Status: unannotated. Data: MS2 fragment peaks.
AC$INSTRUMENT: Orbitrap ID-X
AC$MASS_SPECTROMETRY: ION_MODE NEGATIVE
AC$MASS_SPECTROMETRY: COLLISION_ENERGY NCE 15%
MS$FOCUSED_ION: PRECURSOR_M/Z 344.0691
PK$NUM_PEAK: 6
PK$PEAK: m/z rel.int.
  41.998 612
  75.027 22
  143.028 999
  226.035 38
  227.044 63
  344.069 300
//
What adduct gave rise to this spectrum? [M-H]-
What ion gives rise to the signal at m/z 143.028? C5H7N2OS-
Key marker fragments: 41.998 = cyanate
What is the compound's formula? C14H14F3N3O2S
Structure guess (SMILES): n1nc(CNC(=O)c2cccc(C(F)(F)F)c2)oc1SCCC
